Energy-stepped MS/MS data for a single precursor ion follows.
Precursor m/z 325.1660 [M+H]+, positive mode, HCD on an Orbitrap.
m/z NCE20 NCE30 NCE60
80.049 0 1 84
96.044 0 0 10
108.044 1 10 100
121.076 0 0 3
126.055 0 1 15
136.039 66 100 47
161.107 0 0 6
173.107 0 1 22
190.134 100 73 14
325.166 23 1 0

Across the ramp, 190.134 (C11H16N3+) is the base peak at the low end and 108.044 (C6H6NO+) at the high end.
Which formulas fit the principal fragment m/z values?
190.134 C11H16N3+; 173.107 C11H13N2+; 136.039 C7H6NO2+; 108.044 C6H6NO+; 96.044 C5H6NO+; 80.049 C5H6N+
Molecular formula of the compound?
C18H20N4O2
Putative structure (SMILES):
c1cccn(CC(=O)N2Cc3ncccc3N3CCCC3C2)c1=O
